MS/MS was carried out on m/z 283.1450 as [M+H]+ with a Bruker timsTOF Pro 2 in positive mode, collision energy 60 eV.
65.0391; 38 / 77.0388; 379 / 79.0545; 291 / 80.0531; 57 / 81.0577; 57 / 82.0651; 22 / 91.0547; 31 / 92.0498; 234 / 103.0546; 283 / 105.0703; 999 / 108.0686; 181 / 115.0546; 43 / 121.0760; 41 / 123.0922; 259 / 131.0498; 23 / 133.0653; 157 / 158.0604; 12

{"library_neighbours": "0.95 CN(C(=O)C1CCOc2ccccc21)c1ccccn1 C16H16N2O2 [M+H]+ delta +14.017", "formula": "C17H18N2O2", "fragments": "133.0653 C9H9O+, 123.0922 C7H11N2+, 108.0686 C6H8N2+, 105.0703 C8H9+, 103.0546 C8H7+, 92.0498 C6H6N+, 79.0545 C6H7+, 77.0388 C6H5+", "groups": "amide; benzene ring; pyridine", "smiles": "Cc1cccc(N(C)C(=O)C2CCOc3ccccc32)n1", "name": "N-methyl-N-(6-methylpyridin-2-yl)-3,4-dihydro-2H-1-benzopyran-4-carboxamide"}
